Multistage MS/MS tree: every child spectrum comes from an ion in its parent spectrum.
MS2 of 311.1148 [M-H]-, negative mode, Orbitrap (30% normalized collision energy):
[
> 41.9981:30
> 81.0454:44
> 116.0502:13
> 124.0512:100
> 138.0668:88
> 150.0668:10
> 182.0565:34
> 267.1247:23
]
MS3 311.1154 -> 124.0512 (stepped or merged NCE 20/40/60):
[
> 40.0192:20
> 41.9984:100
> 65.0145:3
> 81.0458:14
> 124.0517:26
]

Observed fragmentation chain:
C16H15N4O3- -(C11H9NO2)-> C5H6N3O-
Q: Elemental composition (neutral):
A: C16H16N4O3
Q: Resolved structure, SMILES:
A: c1(C(=O)NC(Cc2c[nH]c3ccccc23)C(=O)O)cc(C)[nH]n1
